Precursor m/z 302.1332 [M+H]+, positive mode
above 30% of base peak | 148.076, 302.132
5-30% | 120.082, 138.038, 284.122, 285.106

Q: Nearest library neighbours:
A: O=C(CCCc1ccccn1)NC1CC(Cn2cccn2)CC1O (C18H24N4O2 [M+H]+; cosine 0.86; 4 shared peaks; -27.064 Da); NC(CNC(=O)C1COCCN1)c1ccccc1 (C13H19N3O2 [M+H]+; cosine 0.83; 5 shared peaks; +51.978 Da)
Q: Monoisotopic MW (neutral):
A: 301.1249
Q: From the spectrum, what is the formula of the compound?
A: C16H19N3OS
Q: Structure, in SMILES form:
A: CN(C)c1cccc(C(=O)NCc2csc(C3CC3)n2)c1
Q: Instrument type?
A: Bruker timsTOF Pro 2
Q: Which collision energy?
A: 20 eV
Q: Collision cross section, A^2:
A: 174.8
